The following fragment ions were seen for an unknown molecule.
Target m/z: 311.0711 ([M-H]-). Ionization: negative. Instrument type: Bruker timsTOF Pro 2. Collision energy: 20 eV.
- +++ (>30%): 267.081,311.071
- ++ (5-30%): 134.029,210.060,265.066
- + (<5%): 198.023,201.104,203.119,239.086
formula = C13H16N2O5S
groups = carboxylic acid, amide, sulfonamide, benzene ring
smiles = O=C(O)CNC(=O)c1cccc(S(=O)(=O)NCC2CC2)c1
